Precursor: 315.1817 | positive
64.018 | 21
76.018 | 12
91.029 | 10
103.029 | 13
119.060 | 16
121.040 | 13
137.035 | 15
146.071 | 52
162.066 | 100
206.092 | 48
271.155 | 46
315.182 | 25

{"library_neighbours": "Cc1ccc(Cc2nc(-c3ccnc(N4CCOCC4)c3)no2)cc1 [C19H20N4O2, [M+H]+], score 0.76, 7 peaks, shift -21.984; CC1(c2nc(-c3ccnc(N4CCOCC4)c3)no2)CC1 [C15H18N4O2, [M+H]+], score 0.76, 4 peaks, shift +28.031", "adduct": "[M+H]+", "formula": "C17H22N4O2", "fragments": "271.155 C15H19N4O+; 146.071 C8H8N3+; 121.040 C6H5N2O+; 119.060 C7H7N2+; 103.029 C6H3N2+", "rdbe": "9", "groups": "pyridine, morpholine", "smiles": "C1CCCCC1c1nc(-c2ccnc(N3CCOCC3)c2)no1", "name": "4-[4-(5-CYCLOHEXYL-1,2,4-OXADIAZOL-3-YL)PYRIDIN-2-YL]MORPHOLINE", "instrument": "Orbitrap ID-X, MSn scans merged into one pseudo-MS2", "collision_energy": "stepped or merged NCE 20/40/60"}
